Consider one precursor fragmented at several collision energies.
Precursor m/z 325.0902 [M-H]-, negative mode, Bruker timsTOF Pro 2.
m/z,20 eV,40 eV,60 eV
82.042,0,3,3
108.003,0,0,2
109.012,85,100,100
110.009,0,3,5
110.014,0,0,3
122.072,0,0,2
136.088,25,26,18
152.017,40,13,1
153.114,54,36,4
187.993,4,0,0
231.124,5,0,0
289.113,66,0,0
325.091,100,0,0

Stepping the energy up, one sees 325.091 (C14H18ClN4OS-) lose its lead to 109.012 (C6H5S-).
FORMULA	C14H19ClN4OS
NAME	3-(5-chlorothiophen-2-yl)-N-[2-methyl-1-(5-methyl-4H-1,2,4-triazol-3-yl)propyl]propanamide
SMILES	Cc1nnc(C(NC(=O)CCc2ccc(Cl)s2)C(C)C)[nH]1
